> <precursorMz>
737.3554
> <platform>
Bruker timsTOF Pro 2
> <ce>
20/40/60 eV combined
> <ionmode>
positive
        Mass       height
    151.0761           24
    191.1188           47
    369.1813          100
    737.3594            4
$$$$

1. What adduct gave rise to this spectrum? [2M+H]+
2. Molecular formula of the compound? C21H24N2O4
3. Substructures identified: amide, lactam, methoxy, benzene ring
4. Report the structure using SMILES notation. COc1ccc(CC(=O)Nc2ccc(N3CCCC3=O)c(C)c2)c(OC)c1
5. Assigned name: 2-(2,4-dimethoxyphenyl)-N-[3-methyl-4-(2-oxopyrrolidin-1-yl)phenyl]acetamide
